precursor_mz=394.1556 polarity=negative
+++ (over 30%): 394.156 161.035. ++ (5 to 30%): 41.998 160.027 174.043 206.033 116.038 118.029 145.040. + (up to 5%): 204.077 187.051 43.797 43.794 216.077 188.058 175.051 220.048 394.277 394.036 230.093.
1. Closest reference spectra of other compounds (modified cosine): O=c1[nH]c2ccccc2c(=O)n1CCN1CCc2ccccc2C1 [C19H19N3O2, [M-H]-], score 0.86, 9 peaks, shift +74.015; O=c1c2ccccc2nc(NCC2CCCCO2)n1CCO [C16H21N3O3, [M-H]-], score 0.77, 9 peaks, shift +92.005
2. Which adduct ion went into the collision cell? [M-H]-
3. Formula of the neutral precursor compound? C22H22FN3O3
4. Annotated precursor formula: C22H21FN3O3-
5. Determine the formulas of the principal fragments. 204.077 C10H10N3O2-; 174.043 C9H6N2O2-; 161.035 C8H5N2O2-; 160.027 C8H4N2O2-; 145.040 C8H5N2O-; 116.038 C7H4N2-; 41.998 CNO-
6. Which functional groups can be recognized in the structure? ketone, tertiary amine, benzene ring, piperidine, pyrimidine, aryl fluoride
7. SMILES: O=C(c1ccc(F)cc1)C1CCN(CCn2c(=O)[nH]c3ccccc3c2=O)CC1
8. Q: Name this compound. Ketanserin
9. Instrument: Orbitrap ID-X
10. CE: stepped or merged NCE 20/60
